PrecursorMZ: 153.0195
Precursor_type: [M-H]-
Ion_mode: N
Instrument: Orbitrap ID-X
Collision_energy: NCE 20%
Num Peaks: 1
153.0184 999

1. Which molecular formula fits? C7H6O4
2. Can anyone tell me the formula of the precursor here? C7H5O4-
